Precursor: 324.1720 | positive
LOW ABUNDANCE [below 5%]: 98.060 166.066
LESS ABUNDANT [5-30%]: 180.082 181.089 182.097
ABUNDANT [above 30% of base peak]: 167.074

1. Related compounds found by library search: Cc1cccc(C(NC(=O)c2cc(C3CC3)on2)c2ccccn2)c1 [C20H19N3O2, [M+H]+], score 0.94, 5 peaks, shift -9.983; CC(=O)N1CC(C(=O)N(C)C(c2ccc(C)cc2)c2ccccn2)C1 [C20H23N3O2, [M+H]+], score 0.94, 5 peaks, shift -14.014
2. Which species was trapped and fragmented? [M+H]+
3. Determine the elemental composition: C19H21N3O2
4. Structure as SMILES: Cc1cccc(C(NC(=O)CN2CCCC2=O)c2ccccn2)c1
5. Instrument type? Bruker timsTOF Pro 2
6. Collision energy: 60 eV
7. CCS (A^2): 178.4
